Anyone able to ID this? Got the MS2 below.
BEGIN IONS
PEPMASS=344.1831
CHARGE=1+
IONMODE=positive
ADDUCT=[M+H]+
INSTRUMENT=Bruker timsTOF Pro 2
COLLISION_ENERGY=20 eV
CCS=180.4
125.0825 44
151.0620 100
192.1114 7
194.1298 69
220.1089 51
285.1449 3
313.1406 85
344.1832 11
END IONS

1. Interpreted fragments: 313.1406 C15H17N6O2+, 285.1449 C14H17N6O+, 220.1089 C11H14N3O2+, 194.1298 C10H16N3O+, 192.1114 C10H14N3O+, 151.0620 C6H7N4O+, 125.0825 C5H9N4+
2. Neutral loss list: CH5N (methylamine) to 313.1406
3. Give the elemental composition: C16H21N7O2
4. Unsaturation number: 10
5. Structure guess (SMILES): Cc1c(C2C(C(=O)Nc3nncn3C3CC3)CC(=O)N2C)cnn1C
